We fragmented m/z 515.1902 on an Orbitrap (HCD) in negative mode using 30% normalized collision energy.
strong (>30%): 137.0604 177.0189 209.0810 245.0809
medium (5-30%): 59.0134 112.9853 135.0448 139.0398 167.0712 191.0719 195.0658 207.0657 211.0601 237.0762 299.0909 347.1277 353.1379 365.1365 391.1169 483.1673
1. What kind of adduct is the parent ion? [M-H]-
2. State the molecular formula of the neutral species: C27H32O10
3. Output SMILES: COC(=O)C(O)C1C2(C)CC3(O)C(C(=O)C2O)C24OC25CC(=O)OC(c2ccoc2)C5(C)CCC4C13C
